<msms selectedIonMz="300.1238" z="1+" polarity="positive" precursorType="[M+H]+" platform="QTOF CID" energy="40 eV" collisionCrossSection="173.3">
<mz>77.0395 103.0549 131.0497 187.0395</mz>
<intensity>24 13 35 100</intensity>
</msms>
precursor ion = C17H18NO4+
fragments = 187.0395 C11H7O3+; 131.0497 C9H7O+; 77.0395 C6H5+
formula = C17H17NO4
groups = amide, alcohol, benzene ring, pyrrolidine, furan
smiles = O=C(c1ccc(Oc2ccccc2)o1)N1CC(O)C2(CC2)C1
